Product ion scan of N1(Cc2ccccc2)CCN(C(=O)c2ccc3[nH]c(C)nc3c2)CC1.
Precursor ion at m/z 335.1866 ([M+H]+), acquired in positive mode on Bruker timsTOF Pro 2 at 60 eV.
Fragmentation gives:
  (132.068, 1000) C8H8N2+
  (131.061, 480) C8H7N2+
  (159.056, 148) C9H7N2O+
  (104.050, 137) C7H6N+
  (146.084, 111) C9H10N2+
  (90.034, 50)
  (188.082, 36) C10H10N3O+
  (145.076, 34) C9H9N2+
  (243.125, 30) C13H15N4O+
  (91.054, 25) C7H7+
  (159.067, 22)
CCS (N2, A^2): 195.5
